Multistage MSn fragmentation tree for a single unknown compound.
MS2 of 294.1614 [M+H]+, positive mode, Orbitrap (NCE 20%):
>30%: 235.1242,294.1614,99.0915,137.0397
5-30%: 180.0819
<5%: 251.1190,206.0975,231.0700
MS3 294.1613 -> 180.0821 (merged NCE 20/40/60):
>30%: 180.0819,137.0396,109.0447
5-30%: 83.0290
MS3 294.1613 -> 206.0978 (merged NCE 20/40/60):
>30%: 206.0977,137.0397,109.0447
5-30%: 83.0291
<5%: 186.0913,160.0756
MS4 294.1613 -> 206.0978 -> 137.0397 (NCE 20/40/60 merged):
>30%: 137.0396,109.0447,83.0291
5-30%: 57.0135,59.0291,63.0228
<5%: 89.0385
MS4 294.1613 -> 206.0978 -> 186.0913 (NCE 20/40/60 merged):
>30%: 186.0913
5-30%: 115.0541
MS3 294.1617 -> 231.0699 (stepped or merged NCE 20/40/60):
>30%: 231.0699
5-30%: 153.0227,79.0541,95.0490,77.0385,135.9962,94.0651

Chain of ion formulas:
C15H21FN3O2+ -(C5H10N2O)-> C10H11FNO+
C15H21FN3O2+ -(C3H8N2O)-> C12H13FNO+ -(C4H7N)-> C8H6FO+
C15H21FN3O2+ -(C3H8N2O)-> C12H13FNO+ -(FH)-> C12H12NO+
C15H21FN3O2+ -(C2H11N2)-> C13H10FNO2+
Q: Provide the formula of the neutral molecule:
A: C15H20FN3O2
Q: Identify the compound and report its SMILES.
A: CNC(=O)CN1CCN(C(=O)c2cc(C)ccc2F)CC1
